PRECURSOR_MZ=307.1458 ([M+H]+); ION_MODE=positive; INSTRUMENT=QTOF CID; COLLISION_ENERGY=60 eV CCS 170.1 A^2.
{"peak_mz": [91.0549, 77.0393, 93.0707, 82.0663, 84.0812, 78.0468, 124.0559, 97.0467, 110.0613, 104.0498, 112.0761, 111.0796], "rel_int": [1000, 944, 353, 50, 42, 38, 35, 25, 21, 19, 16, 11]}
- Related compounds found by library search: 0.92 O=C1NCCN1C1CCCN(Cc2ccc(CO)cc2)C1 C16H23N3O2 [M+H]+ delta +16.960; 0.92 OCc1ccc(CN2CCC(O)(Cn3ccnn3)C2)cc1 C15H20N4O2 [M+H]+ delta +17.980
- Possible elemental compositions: C16H19FN2O3 (+1.8 ppm), C14H24FO4P (-3.6 ppm), C11H20ClFN6O (+4.6 ppm), C14H18F4N2O (+9.8 ppm); 32 CHNOPSFCl formulas within 10 ppm
- Top-ranked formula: C16H19FN2O3
- What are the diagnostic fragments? 84.0812 = tetrahydropyridinium (piperidine type)
- Structure, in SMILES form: Cc1cccc(NC(=O)C(=O)N2C3CCC2CC(O)C3)c1F
